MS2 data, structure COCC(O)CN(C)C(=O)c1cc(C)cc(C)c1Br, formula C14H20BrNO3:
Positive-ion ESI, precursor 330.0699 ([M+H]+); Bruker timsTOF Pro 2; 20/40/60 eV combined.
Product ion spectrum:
strong (>30%): 104.063 [C8H8+] 182.981 [C8H8Br+] 210.976 [C9H8BrO+]
medium (5-30%): 78.046 103.055 [C8H7+] 298.044 [C13H17BrNO2+]
